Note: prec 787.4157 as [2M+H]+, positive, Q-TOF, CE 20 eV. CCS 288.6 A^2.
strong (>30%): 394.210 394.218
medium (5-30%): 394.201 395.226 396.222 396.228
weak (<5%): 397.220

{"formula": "C23H27N3O3", "precursor_ion": "C46H55N6O6+"}
